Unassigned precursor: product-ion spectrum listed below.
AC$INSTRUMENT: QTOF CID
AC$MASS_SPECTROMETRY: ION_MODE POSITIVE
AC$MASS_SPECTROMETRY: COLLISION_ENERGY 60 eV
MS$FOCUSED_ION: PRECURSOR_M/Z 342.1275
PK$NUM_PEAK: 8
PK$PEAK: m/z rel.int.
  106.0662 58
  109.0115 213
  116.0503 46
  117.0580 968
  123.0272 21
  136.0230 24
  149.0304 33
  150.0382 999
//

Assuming [M+H]+, what neutral mass results? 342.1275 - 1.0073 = 341.1202 Da.
Formula: C18H19N3O2S, +1.2 ppm, RDBE 11 (one of 62 candidates at 10 ppm).
Assigned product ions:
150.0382 C8H8NS+, loss of C10H12N2O2
149.0304 C8H7NS+, loss of C10H13N2O2
117.0580 C8H7N+, loss of C10H13N2O2S
116.0503 C8H6N+, loss of C10H14N2O2S
109.0115 C6H5S+, loss of C12H15N3O2
106.0662 C7H8N+, loss of C11H12N2O2S
Possible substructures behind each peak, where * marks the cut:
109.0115 *Sc1ccccc1*
106.0662 *CNc1ccccc1
Identity: 2-(3-oxo-3,4-dihydro-2H-1,4-benzothiazin-4-yl)-N-[2-(phenylamino)ethyl]acetamide, C18H19N3O2S, structure O=C(CN1C(=O)CSc2ccccc21)NCCNc1ccccc1.
